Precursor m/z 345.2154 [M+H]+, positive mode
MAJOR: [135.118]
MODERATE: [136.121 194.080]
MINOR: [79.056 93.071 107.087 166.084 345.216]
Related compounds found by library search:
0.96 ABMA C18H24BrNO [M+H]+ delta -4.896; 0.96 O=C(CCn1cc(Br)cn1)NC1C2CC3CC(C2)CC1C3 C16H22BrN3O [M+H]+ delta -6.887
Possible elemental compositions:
C18H27F3N2O (+1.7 ppm), C16H32F3O2P (-3.1 ppm), C18H30F2N2S (-4.8 ppm); 25 CHNOPSFCl formulas within 10 ppm
Molecular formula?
C18H27F3N2O
Propose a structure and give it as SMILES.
O=C(NC12CC3CC(CC(C3)C1)C2)C1CCN(CC(F)(F)F)CC1
Which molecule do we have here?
N-(adamantan-1-yl)-1-(2,2,2-trifluoroethyl)piperidine-4-carboxamide
Instrument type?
Bruker timsTOF Pro 2
Which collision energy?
40 eV
CCS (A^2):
182.0
